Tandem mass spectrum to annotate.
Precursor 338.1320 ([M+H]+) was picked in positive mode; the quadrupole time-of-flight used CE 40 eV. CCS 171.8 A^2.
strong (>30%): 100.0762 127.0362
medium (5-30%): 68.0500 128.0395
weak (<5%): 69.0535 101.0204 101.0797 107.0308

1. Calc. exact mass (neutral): 337.1238
2. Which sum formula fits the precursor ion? C16H18F2N3O3+
3. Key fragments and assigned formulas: 127.0362 C7H5F2+; 100.0762 C5H10NO+; 68.0500 C4H6N+
4. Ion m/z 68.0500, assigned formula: C4H6N+
5. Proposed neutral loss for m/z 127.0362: C9H13N3O3
6. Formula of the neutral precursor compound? C16H17F2N3O3
7. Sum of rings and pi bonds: 9
8. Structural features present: amide, methoxy, benzene ring, pyrrolidine, aryl fluoride
9. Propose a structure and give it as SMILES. COC1CC(c2nc(C)no2)N(C(=O)Cc2cc(F)ccc2F)C1
